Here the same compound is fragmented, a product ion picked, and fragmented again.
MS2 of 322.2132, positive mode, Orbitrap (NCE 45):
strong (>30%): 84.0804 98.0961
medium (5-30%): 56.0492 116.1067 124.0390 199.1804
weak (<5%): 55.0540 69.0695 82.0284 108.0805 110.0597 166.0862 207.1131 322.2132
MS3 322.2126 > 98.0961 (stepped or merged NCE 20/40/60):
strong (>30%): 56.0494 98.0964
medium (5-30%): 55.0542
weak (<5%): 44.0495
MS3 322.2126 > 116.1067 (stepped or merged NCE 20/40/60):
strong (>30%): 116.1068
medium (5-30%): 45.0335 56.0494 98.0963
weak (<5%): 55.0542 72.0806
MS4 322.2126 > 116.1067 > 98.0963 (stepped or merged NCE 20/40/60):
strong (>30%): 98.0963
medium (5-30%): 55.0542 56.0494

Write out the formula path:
C17H28N3O3+ -(C11H16N2O3)-> C6H12N+
C17H28N3O3+ -(C11H14N2O2)-> C6H14NO+ -(H2O)-> C6H12N+
adduct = [M+H]+
formula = C17H27N3O3
smiles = Cc1cc(CC(=O)N2CCC(OCCN3CCCC3)CC2)on1
